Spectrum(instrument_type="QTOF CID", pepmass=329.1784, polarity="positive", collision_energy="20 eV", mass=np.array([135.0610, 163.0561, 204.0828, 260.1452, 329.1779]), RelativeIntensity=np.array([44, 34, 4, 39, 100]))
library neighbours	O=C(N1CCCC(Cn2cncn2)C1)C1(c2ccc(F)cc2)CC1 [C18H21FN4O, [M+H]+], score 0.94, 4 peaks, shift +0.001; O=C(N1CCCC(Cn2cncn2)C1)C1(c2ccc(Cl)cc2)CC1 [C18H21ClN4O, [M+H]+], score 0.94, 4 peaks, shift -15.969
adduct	[M+H]+
formula	C18H21FN4O
fragments	260.1452 C16H19FNO+, 204.0828 C12H11FNO+, 163.0561 C10H8FO+, 135.0610 C9H8F+
smiles	O=C(N1CCCC(Cn2cncn2)C1)C1(c2cccc(F)c2)CC1
